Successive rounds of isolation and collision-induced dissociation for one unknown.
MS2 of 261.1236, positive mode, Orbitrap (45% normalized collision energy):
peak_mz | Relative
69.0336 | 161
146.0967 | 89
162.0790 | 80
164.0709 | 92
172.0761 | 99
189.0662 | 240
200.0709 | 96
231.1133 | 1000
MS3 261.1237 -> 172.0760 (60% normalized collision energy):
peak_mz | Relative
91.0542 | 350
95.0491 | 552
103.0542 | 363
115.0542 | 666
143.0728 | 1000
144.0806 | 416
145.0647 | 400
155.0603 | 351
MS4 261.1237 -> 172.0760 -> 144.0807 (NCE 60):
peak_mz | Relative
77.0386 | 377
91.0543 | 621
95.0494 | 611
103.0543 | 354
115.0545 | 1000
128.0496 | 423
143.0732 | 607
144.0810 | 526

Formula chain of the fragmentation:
C14H17N2O3+ -(C3H7NO2)-> C11H10NO+ -(CO)-> C10H10N+
Selected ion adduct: [M+H]+. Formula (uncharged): C14H16N2O3. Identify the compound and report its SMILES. CN1Cc2c(NC(=O)C3(C)COC3)cccc2C1=O.
